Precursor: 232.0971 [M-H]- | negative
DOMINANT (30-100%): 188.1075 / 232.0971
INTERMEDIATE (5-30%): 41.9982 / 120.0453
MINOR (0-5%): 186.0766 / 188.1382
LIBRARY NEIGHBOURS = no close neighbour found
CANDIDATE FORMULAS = C7H16N5O2P (+0.9 ppm), C8H15F4NO2 (+2.1 ppm), C11H17F2NS (-2.6 ppm), C6H12FN7O2 (+3.1 ppm), C13H15NO3 (-3.5 ppm); 6 CHNOPSFCl formulas within 5 ppm
FORMULA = C13H15NO3
PRECURSOR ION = C13H14NO3-
SMILES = O=C(O)C1CCCN(C(=O)c2ccccc2)C1
NAME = 1-Benzoylpiperidine-3-carboxylic acid
INSTRUMENT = Orbitrap ID-X
COLLISION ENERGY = NCE 20/30/60 merged
